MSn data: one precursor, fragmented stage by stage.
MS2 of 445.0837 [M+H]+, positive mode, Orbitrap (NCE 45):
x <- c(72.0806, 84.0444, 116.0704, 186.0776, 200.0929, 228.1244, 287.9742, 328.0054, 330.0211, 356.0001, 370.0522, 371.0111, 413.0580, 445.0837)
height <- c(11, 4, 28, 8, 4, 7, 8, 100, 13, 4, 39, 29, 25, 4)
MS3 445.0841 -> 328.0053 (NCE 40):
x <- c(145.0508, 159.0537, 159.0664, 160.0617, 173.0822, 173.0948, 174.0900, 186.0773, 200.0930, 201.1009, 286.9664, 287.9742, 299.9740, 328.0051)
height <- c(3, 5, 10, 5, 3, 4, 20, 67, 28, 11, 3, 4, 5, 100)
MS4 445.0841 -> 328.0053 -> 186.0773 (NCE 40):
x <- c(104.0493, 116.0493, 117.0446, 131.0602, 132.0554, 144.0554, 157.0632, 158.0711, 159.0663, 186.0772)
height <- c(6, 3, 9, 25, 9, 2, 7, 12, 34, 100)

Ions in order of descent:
C15H22IN6O2+ -(C5H11NO2)-> C10H11IN5+
FORMULA	C15H21IN6O2
SMILES	COC(=O)NC(C)CNc1nccc(-c2cn(C(C)C)nc2I)n1
